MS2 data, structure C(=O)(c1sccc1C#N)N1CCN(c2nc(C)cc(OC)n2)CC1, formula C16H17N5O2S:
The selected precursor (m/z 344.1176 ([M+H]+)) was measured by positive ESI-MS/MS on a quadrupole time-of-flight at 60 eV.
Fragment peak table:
107.9910 7 C5H2NS+
123.0560 5 C6H7N2O+
135.0018 6 C6H3N2S+
135.9859 100 C6H2NOS+
166.0983 4 C8H12N3O+
